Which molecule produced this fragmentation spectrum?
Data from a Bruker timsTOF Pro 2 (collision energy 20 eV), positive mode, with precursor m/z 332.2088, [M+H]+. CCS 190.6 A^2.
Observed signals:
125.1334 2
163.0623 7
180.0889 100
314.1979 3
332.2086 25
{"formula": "C17H25N5O2", "smiles": "CC(C)C1CCC(C(=O)NCCc2nnc3c(=O)[nH]ccn23)CC1", "name": "(1r,4r)-N-(2-{8-oxo-7H,8H-[1,2,4]triazolo[4,3-a]pyrazin-3-yl}ethyl)-4-(propan-2-yl)cyclohexane-1-carboxamide"}
